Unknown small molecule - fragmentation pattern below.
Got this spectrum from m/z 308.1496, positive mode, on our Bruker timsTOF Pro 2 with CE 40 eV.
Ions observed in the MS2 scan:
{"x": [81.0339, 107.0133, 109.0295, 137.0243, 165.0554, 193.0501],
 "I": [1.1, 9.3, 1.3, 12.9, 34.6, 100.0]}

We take [M+H]+, so the intact neutral weighs 308.1496 - 1.0073 = 307.1423 Da.
26 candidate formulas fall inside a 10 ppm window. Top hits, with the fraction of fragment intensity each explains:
C9H21N7O3S -1.1 ppm, 94%
C16H21NO5 +1.1 ppm, 100%
C14H23F2NO2S +1.8 ppm, 94%
C17H17N5O -3.2 ppm, 99%
C17H17N5O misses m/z 109.0295; C16H21NO5 gets it as C6H5O2+.
The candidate C16H21NO5 wins on explained fragment intensity; error +1.1 ppm, RDBE 7.
Formulas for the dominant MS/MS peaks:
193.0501 C10H9O4+, loss of C6H13NO
165.0554 C9H9O3+, loss of C7H13NO2
137.0243 C7H5O3+, loss of C9H17NO2
107.0133 C6H3O2+, loss of C10H19NO3
Likely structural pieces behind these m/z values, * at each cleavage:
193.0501 *C(=O)c1cc(OC)c2c(c1)OCCO2
165.0554 *c1cc(OC)c2c(c1)OCCO2
Final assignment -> 4-(8-methoxy-2,3-dihydro-1,4-benzodioxine-6-carbonyl)-2,5-dimethylmorpholine, C16H21NO5, COc1cc(C(=O)N2CC(C)OCC2C)cc2c1OCCO2
Note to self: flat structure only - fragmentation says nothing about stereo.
